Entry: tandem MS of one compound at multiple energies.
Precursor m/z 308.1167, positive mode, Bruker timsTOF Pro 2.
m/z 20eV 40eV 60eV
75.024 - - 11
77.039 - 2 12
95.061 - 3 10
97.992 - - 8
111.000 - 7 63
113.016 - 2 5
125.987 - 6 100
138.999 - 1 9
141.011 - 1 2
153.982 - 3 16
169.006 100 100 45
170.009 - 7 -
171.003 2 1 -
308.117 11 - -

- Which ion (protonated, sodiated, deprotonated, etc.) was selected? [M+H]+
- Write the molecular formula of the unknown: C15H18ClN3O2
- Annotated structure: COc1cc(Cl)ccc1C(=O)NCCCc1cnn(C)c1
